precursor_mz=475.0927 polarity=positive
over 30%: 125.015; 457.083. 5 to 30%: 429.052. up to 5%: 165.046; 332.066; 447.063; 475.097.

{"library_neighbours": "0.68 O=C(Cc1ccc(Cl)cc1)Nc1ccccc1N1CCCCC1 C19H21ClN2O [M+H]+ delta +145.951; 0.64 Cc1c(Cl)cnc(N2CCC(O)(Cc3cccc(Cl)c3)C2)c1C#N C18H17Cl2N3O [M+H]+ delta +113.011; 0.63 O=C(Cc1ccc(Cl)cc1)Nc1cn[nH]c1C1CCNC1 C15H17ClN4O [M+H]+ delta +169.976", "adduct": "[M+H]+", "neutral_mass": "474.0862", "candidate_formulas": "C19H16F2N8OS2 (-0.5 ppm), C22H20Cl2N4O4 (-1.6 ppm), C12H19F5N4O8S (+2.2 ppm), C15H25Cl2F4N2O4P (-2.3 ppm), C23H15ClF4N4O (-3.4 ppm); 235 CHNOPSFCl formulas within 5 ppm", "formula": "C22H20Cl2N4O4", "rdbe": "14", "smiles": "Cn1c(=O)n(CCCO)c(=O)c2c1nc(Oc1cccc(Cl)c1)n2Cc1ccc(Cl)cc1", "instrument": "Orbitrap ID-X", "collision_energy": "30% (normalized)"}
